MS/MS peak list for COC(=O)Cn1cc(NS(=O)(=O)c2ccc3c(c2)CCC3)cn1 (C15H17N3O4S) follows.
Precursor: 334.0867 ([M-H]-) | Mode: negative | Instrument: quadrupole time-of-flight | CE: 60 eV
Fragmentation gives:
- dominant [above 30% of base peak]: 117.0704 [C9H9-], 181.0330 [C9H9O2S-]
- intermediate [5-30%]: 63.9634 [O2S-], 133.0658
